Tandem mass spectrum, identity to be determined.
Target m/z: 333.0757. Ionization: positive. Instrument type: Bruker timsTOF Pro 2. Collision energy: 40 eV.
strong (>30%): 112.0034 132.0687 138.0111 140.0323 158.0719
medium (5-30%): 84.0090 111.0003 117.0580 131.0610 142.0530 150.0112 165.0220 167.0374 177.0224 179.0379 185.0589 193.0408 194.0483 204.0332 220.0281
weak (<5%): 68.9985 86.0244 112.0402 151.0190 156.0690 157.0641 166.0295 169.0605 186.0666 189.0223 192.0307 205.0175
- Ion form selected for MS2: [M+H]+
- Elemental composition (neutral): C15H13ClN4O3
- What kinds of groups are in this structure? amide, benzene ring, pyrazole, aryl chloride
- Elucidated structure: CCOc1cc(C(=O)Nc2cnn(-c3ccccc3Cl)c2)on1
